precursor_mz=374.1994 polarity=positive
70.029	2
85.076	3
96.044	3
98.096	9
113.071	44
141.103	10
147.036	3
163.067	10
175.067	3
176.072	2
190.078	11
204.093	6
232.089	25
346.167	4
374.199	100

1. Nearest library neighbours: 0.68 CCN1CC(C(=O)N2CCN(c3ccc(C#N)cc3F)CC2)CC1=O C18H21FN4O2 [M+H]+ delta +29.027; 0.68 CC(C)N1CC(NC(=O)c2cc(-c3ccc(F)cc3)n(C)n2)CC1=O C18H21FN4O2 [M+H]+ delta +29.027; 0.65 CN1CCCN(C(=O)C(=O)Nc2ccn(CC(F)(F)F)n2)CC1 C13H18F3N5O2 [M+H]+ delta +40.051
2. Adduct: [M+H]+
3. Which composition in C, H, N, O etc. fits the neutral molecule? C19H24FN5O2
4. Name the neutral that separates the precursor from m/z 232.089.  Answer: C7H14N2O
5. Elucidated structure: CN(C)C1CCN(C(=O)C(=O)N2CCN(c3ccc(F)cc3C#N)CC2)C1
6. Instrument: Bruker timsTOF Pro 2
7. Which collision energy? stepped 20/40/60 eV
8. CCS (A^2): 185.7
